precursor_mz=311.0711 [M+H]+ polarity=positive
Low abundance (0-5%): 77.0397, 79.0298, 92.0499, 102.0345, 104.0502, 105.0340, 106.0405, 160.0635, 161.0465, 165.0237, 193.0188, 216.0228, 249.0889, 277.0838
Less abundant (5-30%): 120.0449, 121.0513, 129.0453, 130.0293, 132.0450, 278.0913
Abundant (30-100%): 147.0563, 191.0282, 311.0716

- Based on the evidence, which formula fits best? C14H10N6OS
- Assign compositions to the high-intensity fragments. 191.0282 C9H7N2OS+; 165.0237 C6H5N4S+; 147.0563 C8H7N2O+; 130.0293 C8H4NO+; 129.0453 C8H5N2+; 121.0513 C5H5N4+
- Key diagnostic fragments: 77.0397 = phenyl
- Elucidated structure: O=c1[nH]c(CSc2nc3ncccn3n2)nc2ccccc12
- What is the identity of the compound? 2-({[1,2,4]triazolo[1,5-a]pyrimidin-2-ylsulfanyl}methyl)-3,4-dihydroquinazolin-4-one
- Instrument: Bruker timsTOF Pro 2
- CE: 20/40/60 eV combined
- CCS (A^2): 166.0
